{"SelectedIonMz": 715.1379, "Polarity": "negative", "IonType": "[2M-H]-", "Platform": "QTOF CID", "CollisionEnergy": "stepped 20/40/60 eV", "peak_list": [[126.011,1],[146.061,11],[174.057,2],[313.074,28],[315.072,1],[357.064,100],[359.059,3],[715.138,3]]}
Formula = C18H15ClN2O4
Fragments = 313.074 C17H14ClN2O2-; 146.061 C9H8NO-
Rdbe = 12
Smiles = O=C(O)c1cccc(C(=O)NC2CCN(c3cccc(Cl)c3)C2=O)c1
Name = 3-{[1-(3-chlorophenyl)-2-oxopyrrolidin-3-yl]carbamoyl}benzoic acid
